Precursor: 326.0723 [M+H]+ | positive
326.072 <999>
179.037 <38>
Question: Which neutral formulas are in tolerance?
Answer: C14H16ClN3O2S (-0.5 ppm), C8H15ClF3N3O5 (-0.6 ppm), C10H15NO11 (+1.6 ppm), C22H12ClN (-2.5 ppm), C9H19ClF3N3S2 (-3.3 ppm); 43 CHNOPSFCl formulas within 5 ppm
Question: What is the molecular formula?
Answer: C14H16ClN3O2S
Question: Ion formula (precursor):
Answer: C14H17ClN3O2S+
Question: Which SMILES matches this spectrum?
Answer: CS(=O)(=O)N1CCN(c2ccc3cc(Cl)ccc3n2)CC1
Question: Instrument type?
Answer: Orbitrap ID-X
Question: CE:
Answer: NCE 20%
